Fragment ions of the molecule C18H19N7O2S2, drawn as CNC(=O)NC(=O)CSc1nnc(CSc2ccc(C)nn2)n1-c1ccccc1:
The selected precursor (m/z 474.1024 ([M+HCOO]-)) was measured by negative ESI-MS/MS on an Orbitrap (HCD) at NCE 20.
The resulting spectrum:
371.074 (100) (C16H15N6OS2-)
125.017 (35) (C5H5N2S-)
245.049 (27)
428.096 (24) (C18H18N7O2S2-)
314.053 (14)
117.045 (11)
354.047 (4) (C16H12N5OS2-)
